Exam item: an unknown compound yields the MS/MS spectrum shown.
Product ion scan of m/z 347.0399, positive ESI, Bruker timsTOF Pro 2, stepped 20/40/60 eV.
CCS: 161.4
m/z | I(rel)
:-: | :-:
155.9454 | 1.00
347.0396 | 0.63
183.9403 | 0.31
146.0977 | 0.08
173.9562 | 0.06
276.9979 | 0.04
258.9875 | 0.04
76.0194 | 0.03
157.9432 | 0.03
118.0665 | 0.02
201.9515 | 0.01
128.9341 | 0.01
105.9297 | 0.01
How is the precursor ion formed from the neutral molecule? [M+H]+
Which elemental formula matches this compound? C16H15BrN2O2
Deduced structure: O=C(c1ncccc1Br)N(c1ccccc1)C1CCOC1
